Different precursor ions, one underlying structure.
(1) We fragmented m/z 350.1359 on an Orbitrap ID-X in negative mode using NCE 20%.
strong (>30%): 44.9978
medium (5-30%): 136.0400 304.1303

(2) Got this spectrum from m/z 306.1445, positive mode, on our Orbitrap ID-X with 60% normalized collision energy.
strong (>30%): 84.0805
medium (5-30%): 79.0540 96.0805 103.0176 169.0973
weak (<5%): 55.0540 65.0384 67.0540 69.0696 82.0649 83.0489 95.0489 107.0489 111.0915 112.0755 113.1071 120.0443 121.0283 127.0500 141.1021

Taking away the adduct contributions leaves 305.1377 from 350.1359 as [M+HCOO]-, 305.1372 from 306.1445 as [M+H]+.
Formula: C15H19N3O4
Fragments: from the [M+H]+ precursor, 169.0973 C8H13N2O2+, 103.0176 C7H3O+, 96.0805 C6H10N+, 84.0805 C5H10N+, 79.0540 C6H7+
Smiles: CC1CCNC(=O)C1NC(=O)COc1ccc(C(N)=O)cc1
